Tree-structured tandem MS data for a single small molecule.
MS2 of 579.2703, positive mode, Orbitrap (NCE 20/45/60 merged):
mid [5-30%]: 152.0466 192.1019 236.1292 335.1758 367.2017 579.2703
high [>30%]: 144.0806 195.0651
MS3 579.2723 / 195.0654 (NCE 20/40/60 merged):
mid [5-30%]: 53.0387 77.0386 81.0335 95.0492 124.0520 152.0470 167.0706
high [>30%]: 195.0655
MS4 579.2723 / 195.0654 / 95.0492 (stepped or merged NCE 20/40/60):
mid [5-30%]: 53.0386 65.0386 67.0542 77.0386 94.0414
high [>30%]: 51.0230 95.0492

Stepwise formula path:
C32H39N2O8+, minus C22H28N2O4 gives C10H11O4+, minus C4H4O3 gives C6H7O+
Question: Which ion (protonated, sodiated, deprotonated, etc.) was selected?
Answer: [M+H]+
Question: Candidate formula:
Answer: C32H38N2O8
Question: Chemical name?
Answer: Deserpidine
Question: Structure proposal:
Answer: COC(=O)C1C2CC3c4[nH]c5ccccc5c4CCN3CC2CC(OC(=O)c2cc(OC)c(OC)c(OC)c2)C1OC
